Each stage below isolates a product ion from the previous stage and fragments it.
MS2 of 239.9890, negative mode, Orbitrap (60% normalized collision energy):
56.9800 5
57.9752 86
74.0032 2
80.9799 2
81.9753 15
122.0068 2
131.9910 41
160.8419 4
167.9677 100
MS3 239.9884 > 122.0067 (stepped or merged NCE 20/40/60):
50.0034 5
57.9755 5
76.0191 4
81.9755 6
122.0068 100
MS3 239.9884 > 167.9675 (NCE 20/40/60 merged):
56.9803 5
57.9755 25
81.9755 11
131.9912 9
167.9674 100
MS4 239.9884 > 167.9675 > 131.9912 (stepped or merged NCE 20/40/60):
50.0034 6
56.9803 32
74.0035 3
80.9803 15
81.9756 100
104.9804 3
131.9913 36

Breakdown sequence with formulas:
C10H7ClNO2S- -(C3H4O2)-> C7H3ClNS- -(ClH)-> C7H2NS-
1. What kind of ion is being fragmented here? [M-H]-
2. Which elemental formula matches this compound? C10H8ClNO2S
3. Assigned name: 3-(5-chloro-1,3-benzothiazol-2-yl)propanoic acid
4. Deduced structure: O=C(O)CCc1nc2cc(Cl)ccc2s1
